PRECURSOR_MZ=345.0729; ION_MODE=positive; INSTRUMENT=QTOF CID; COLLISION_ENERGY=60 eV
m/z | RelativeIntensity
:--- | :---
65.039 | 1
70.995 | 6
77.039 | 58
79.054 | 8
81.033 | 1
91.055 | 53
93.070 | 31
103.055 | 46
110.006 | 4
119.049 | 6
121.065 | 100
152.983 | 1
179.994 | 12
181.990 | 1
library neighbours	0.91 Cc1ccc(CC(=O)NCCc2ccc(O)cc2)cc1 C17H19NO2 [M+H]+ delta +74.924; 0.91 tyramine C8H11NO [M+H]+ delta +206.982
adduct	[M+H]+
candidate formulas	C17H16N2O2S2 (+0.9 ppm), C12H8F4N6O2 (+3.3 ppm), C11H19Cl2FN4OS (+4.5 ppm), C9H18ClF4N2O3P (-6.8 ppm), C11H10F2N6O5 (-7.1 ppm); 119 CHNOPSFCl formulas within 10 ppm
formula	C17H16N2O2S2
smiles	O=C(Cc1csc(-c2ccsc2)n1)NC1CCCc2occc21
